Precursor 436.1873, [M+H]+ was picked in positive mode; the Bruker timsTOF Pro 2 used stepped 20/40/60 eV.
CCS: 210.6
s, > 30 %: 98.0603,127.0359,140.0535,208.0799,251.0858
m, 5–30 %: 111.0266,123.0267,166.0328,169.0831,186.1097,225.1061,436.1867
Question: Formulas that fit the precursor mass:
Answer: C22H27F2N3O2S (+1.9 ppm), C15H27F5N5O2P (-5.1 ppm), C13H26F4N7O3P (+6.7 ppm), C18H31FN3O4PS (+10.0 ppm); 162 CHNOPSFCl formulas within 10 ppm
Question: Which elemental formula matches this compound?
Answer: C22H27F2N3O2S
Question: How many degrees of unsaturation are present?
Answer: 10
Question: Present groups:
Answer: amide; urea; benzene ring; thiophene; aryl fluoride
Question: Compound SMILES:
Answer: CCCC(NC(=O)NCCCC(=O)N1CCc2sccc2C1)c1ccc(F)cc1F
Question: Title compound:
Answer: 1-[1-(2,4-difluorophenyl)butyl]-3-(4-oxo-4-{4H,5H,6H,7H-thieno[3,2-c]pyridin-5-yl}butyl)urea
